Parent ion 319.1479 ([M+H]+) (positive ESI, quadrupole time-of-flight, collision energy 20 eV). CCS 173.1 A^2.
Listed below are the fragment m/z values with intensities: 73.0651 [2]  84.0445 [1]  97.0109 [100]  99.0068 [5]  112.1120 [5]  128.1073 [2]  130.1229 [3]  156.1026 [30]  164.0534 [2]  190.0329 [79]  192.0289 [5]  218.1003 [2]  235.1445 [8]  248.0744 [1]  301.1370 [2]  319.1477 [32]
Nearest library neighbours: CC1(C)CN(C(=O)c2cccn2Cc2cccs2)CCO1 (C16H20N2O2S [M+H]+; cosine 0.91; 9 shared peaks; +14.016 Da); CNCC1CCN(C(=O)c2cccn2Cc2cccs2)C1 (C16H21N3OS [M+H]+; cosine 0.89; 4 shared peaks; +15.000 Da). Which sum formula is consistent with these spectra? C17H22N2O2S. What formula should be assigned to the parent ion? C17H23N2O2S+. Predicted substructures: amide, morpholine, thiophene. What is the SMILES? CC1CN(C(=O)c2cccn2Cc2cccs2)CC(C)(C)O1.
